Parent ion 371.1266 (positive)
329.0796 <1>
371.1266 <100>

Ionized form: [M+H]+. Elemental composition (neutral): C19H19ClN4O2. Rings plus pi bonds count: 12. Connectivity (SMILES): C(C)COc1ccc(NC(=O)c2cncc(-c3cnn(C)c3)c2)cc1Cl. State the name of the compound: N-(3-chloro-4-propoxyphenyl)-5-(1-methyl-1H-pyrazol-4-yl)pyridine-3-carboxamide. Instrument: Orbitrap ID-X. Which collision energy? NCE 20%.
